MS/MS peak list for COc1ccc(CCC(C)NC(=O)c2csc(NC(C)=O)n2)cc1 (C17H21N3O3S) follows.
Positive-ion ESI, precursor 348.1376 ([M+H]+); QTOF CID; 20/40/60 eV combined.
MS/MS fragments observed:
mz=121.0656 | abundance=100 | ann=C8H9O+; mz=169.0072 | abundance=40 | ann=C6H5N2O2S+; mz=348.1379 | abundance=28 | ann=C17H22N3O3S+; mz=126.9967 | abundance=26 | ann=C4H3N2OS+; mz=186.0337 | abundance=18; mz=163.1122 | abundance=7 | ann=C11H15O+;
mz=91.0555 | abundance=4 | ann=C7H7+; mz=77.0400 | abundance=4 | ann=C6H5+; mz=99.0019 | abundance=3 | ann=C3H3N2S+; mz=78.0471 | abundance=3 | ann=C6H6+; mz=306.1272 | abundance=2 | ann=C15H20N3O2S+
